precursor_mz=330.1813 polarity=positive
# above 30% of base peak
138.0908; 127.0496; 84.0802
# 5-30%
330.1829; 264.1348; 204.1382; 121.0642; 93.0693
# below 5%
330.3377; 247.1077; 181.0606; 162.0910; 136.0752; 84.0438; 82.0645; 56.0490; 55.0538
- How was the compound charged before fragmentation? [M+H]+
- Which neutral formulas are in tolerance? C18H23N3O3 (+0.2 ppm), C13H26F3N3OS (-2.6 ppm), C13H24ClN7O (+2.8 ppm), C12H24N7O2P (+3.4 ppm), C16H28NO4P (-4.8 ppm); 18 CHNOPSFCl formulas within 5 ppm
- What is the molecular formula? C18H23N3O3
- Interpreted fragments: 264.1348 C13H18N3O3+, 204.1382 C13H18NO+, 138.0908 C8H12NO+, 127.0496 C5H7N2O2+, 121.0642 C8H9O+, 93.0693 C7H9+, 84.0802 C5H10N+
- Present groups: amide; methoxy; piperidine; pyrimidine
- Enter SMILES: COc1cnc(OC2CCN(C(=O)C3CC4C=CC3C4)CC2)nc1
- Library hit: 2-[(1-{bicyclo[2.2.1]hept-5-ene-2-carbonyl}piperidin-4-yl)oxy]-5-methoxypyrimidine
- Instrument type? Orbitrap ID-X
- Collision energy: 30% (normalized)
